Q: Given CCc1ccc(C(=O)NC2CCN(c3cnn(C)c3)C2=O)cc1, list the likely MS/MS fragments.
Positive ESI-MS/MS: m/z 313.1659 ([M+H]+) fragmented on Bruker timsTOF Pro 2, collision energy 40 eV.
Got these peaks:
strong (>30%): 133.066 [C9H9O+]
medium (5-30%): 105.070 [C8H9+] 103.055 [C8H7+] 79.054 [C6H7+]
weak (<5%): 164.082 [C8H10N3O+] 77.039 [C6H5+]
Collision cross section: 180.2
